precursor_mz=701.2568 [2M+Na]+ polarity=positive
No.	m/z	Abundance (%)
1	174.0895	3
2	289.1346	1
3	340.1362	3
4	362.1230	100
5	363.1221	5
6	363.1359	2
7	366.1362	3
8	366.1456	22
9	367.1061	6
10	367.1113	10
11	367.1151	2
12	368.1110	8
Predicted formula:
C17H17N5O3
Structure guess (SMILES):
Cc1cc(C)n2nc(C(=O)NCC3COc4ccccc4O3)nc2n1
Which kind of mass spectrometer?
Bruker timsTOF Pro 2
Which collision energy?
40 eV
Collision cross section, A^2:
256.7
